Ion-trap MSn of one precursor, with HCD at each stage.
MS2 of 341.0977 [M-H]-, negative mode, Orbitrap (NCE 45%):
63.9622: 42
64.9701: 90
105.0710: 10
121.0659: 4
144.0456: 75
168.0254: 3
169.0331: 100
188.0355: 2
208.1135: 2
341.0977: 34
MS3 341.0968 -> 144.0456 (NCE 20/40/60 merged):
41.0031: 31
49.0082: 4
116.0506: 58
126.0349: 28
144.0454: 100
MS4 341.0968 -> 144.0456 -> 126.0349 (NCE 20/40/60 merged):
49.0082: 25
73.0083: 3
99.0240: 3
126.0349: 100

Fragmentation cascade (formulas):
C18H17N2O3S- -(C9H11NO2S)-> C9H6NO- -(H2O)-> C9H4N-
Which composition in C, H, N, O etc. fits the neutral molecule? C18H18N2O3S. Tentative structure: Cc1ccc(S(=O)(=O)NCc2cncc(-c3ccco3)c2)cc1C.
